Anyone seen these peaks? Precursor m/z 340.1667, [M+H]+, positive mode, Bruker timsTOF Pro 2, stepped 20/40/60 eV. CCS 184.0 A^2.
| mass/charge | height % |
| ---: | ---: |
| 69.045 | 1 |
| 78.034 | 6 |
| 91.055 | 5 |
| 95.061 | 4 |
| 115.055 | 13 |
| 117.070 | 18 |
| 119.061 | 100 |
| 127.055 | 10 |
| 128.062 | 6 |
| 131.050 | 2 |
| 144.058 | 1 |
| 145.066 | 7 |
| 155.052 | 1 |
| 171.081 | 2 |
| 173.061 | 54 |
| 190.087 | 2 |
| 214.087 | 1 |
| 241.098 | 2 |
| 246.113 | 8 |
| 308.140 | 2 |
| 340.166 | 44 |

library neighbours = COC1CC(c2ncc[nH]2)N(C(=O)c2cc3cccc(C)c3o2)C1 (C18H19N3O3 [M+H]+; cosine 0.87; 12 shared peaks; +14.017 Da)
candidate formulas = C17H26NO4P (-1.5 ppm), C19H21N3O3 (+3.3 ppm), C11H25N5O5S (+5.3 ppm); 44 CHNOPSFCl formulas within 10 ppm
formula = C19H21N3O3
fragments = 246.113 C14H16NO3+; 173.061 C11H9O2+; 145.066 C10H9O+; 127.055 C10H7+; 119.061 C7H7N2+; 117.070 C9H9+; 115.055 C9H7+; 78.034 C5H4N+
rdbe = 11
smiles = CCc1c(C(=O)N2CC(OC)CC2c2ncc[nH]2)oc2ccccc12
